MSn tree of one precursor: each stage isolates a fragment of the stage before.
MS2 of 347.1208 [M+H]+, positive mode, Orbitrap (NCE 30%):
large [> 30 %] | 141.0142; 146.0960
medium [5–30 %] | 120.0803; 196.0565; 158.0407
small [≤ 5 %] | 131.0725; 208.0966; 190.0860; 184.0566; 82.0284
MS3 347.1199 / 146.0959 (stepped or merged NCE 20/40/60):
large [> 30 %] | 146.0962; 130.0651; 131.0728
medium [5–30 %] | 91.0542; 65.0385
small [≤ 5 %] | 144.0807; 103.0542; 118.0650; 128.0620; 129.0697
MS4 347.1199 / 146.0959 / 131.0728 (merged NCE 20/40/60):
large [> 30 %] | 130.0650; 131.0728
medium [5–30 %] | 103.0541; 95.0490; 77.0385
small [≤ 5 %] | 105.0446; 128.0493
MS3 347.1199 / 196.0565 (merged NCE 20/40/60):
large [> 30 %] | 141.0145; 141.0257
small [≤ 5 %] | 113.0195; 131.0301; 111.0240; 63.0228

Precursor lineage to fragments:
C18H17F2N2O3+, minus C8H5F2NO3 gives C10H12N+, minus CH3 gives C9H9N+
C18H17F2N2O3+, minus C8H9NO2 gives C10H8F2NO+
FORMULA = C18H16F2N2O3
SMILES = Fc1cccc(F)c1C(=O)NCC1CN(c2ccc(C)cc2)C(=O)O1
